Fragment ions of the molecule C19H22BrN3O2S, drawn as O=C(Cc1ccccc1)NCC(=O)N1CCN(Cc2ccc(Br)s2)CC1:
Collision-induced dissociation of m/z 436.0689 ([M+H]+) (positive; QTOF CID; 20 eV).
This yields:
{"peaks": [[174.922, 100, "C5H4BrS+"], [436.070, 50, "C19H23BrN3O2S+"], [261.005, 31, "C9H14BrN2S+"], [356.142, 9, "C19H22N3O2S+"], [349.985, 8], [176.070, 7, "C10H10NO2+"], [85.076, 6, "C4H9N2+"], [260.141, 4]]}
CCS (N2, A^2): 191.0
